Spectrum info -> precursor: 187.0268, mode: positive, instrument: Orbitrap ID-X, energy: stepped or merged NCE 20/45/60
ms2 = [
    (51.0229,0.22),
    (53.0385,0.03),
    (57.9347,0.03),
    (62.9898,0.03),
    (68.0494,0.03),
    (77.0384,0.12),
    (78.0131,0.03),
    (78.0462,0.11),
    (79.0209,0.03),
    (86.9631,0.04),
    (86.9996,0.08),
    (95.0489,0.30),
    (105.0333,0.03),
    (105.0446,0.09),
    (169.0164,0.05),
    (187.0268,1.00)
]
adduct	[M+H]+
neutral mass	186.0196
precursor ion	C7H8ClN2O2+
fragments	169.0164 C7H6ClN2O+, 105.0446 C6H5N2+
neutral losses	H2O (water) to 169.0164
formula	C7H7ClN2O2
rdbe	5
groups	carboxylic acid; pyrazole; aryl chloride
smiles	O=C(O)c1n[nH]c(C2CC2)c1Cl
name	4-chloro-3-cyclopropyl-1H-pyrazole-5-carboxylic acid
